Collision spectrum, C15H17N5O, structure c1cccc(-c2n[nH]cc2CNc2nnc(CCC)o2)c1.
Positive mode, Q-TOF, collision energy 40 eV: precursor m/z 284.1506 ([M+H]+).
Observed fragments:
157.0769 = 100 C10H9N2+, 130.0656 = 71,
140.0500 = 33 C10H6N+, 103.0547 = 13,
117.0578 = 9, 116.0499 = 8,
111.0555 = 7 C5H7N2O+, 128.0826 = 7 C5H10N3O+,
142.0530 = 5 C9H6N2+, 128.0494 = 4 C9H6N+,
156.0675 = 3 C10H8N2+, 128.0631 = 3,
77.0391 = 2 C6H5+
